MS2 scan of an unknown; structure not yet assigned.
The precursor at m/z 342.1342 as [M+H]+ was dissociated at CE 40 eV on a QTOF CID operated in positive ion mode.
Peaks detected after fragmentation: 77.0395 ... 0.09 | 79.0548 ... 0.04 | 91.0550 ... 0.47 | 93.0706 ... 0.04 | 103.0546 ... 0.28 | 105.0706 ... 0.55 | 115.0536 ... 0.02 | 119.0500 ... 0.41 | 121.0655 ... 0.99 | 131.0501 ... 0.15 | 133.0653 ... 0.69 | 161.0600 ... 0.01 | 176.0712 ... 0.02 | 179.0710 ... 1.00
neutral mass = 341.1263
precursor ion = C19H20NO5+
fragments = 179.0710 C10H11O3+, 133.0653 C9H9O+, 121.0655 C8H9O+, 105.0706 C8H9+, 91.0550 C7H7+
diagnostic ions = 91.0550 = benzyl/tropylium, 77.0395 = phenyl
formula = C19H19NO5
rdbe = 11
groups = carboxylic acid, amide, benzene ring
smiles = O=C(O)COc1ccc(CCNC(=O)C2Cc3ccccc3O2)cc1
